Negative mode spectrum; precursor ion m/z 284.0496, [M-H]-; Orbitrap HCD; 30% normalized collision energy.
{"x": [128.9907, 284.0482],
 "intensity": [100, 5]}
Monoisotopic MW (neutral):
285.0568
Formula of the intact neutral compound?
C13H13ClFNO3
Substructure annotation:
carboxylic acid; amide; benzene ring; piperidine; aryl fluoride; aryl chloride
Annotation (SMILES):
N1(C(=O)c2c(F)cccc2Cl)CCCC(C(=O)O)C1
